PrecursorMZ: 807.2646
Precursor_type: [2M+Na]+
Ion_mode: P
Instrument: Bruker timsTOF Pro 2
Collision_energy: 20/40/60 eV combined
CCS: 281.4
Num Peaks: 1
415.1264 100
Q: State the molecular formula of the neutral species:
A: C22H20N2O5
Q: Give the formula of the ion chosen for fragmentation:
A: C44H40N4NaO10+
Q: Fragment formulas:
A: 415.1264 C22H20N2NaO5+
Q: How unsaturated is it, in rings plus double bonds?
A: 14
